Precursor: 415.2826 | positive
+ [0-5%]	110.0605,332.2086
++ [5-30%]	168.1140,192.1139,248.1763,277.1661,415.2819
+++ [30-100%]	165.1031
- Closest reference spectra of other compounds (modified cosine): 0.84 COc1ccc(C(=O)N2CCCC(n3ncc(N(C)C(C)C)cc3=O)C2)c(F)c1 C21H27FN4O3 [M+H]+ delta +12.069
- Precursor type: [M+H]+
- What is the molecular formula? C22H34N6O2
- Major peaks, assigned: 277.1661 C14H21N4O2+; 248.1763 C14H22N3O+; 192.1139 C10H14N3O+; 168.1140 C8H14N3O+; 165.1031 C9H13N2O+
- Compound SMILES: CC(C)N(C)c1cnn(C2CCCN(C(=O)c3cc(C(C)(C)C)nn3C)C2)c(=O)c1
- MS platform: Bruker timsTOF Pro 2
- Which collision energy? 40 eV
- CCS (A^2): 212.9
